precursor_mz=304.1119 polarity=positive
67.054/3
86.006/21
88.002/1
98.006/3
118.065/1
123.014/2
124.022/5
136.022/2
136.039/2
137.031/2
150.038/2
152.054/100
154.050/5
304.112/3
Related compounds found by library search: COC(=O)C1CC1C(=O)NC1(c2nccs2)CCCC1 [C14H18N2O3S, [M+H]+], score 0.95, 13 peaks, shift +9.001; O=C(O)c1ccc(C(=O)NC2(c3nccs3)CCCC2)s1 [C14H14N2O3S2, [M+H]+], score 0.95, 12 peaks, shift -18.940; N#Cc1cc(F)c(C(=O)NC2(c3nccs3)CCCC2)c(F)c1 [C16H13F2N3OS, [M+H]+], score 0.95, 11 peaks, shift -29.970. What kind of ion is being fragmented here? [M+H]+. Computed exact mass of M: 303.1041. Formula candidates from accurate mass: C15H17N3O2S (+1.6 ppm), C14H19ClFNO3 (+2.9 ppm), C7H22ClN7S2 (-6.7 ppm), C17H15F2NO2 (-8.1 ppm), C13H16F3N3S (+9.6 ppm); 45 CHNOPSFCl formulas within 10 ppm. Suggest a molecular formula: C15H17N3O2S. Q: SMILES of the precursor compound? O=C(NC1(c2nccs2)CCCC1)c1cc(C2CC2)on1. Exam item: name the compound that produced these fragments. 5-cyclopropyl-N-[1-(1,3-thiazol-2-yl)cyclopentyl]-1,2-oxazole-3-carboxamide. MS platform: Bruker timsTOF Pro 2. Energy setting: 20/40/60 eV combined. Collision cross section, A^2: 171.3.
